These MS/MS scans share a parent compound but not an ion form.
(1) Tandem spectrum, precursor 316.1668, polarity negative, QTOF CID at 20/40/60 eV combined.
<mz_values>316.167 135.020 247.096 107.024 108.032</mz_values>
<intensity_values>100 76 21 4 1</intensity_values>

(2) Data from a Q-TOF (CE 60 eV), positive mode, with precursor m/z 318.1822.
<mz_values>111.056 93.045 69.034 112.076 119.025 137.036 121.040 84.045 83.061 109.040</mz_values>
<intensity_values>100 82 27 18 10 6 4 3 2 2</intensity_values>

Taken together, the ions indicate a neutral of 317.1741 from 316.1668 as [M-H]-, 317.1749 from 318.1822 as [M+H]+.
{"formula": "C17H23N3O3", "fragments": "from the [M+H]+ precursor, 119.025 C6H3N2O+; 112.076 C6H10NO+; 111.056 C5H7N2O+; 93.045 C5H5N2+; 69.034 C4H5O+", "smiles": "C1CCC(Oc2ccc(NC(=O)C3CC(C)CC(=O)N3)cn2)C1"}
